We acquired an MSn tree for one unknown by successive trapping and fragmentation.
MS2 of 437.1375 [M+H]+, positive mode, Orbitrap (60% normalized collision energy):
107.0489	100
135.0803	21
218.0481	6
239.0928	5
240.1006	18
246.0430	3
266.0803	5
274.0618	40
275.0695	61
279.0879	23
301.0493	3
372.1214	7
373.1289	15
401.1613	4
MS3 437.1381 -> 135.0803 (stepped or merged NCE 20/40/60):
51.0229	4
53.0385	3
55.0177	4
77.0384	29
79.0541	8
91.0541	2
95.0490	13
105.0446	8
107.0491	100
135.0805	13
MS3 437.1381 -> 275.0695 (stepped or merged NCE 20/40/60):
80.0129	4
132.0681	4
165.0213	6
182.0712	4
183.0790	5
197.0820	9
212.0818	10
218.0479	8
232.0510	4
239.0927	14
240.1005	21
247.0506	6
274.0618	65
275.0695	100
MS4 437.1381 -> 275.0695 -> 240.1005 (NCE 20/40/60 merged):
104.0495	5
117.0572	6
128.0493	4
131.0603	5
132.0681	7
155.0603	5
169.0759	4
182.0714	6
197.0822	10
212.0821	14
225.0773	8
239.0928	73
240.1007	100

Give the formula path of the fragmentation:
C23H22ClN4O3+ -(C14H11ClN4O2)-> C9H11O+
C23H22ClN4O3+ -(C10H10O2)-> C13H12ClN4O+ -(Cl)-> C13H12N4O+
Formula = C23H21ClN4O3
Smiles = c1(OC)ccc2nc(-c3ccc(Cl)c(NC(=O)Cc4ccc(OCC)cc4)c3)cn2n1
